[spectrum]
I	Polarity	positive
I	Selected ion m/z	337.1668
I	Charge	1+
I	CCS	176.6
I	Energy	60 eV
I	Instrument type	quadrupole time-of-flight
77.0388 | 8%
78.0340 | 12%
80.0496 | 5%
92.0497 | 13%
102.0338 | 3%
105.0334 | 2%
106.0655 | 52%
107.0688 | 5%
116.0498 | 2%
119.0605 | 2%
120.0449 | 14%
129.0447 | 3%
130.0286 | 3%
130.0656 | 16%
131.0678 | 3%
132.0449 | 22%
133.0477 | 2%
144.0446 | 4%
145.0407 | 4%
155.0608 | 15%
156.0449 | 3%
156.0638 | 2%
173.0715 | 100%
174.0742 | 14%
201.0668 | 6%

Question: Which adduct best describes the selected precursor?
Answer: [M+H]+
Question: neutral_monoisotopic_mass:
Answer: 336.1586
Question: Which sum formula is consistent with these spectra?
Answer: C19H20N4O2
Question: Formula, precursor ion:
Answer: C19H21N4O2+
Question: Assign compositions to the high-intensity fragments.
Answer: 173.0715 C10H9N2O+, 132.0449 C8H6NO+, 106.0655 C7H8N+
Question: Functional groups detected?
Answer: amide; benzene ring; pyridine; pyrimidine
Question: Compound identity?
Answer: N-methyl-3-(4-oxo-3,4-dihydroquinazolin-2-yl)-N-[1-(pyridin-2-yl)ethyl]propanamide
Question: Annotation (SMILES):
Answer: CC(c1ccccn1)N(C)C(=O)CCc1nc2ccccc2c(=O)[nH]1
